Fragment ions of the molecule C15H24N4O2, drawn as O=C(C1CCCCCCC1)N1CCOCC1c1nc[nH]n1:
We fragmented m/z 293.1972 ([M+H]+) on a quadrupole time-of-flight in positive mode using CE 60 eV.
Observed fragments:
69.071:22[C5H9+] 70.041:65[C2H4N3+] 86.061:100[C4H8NO+]
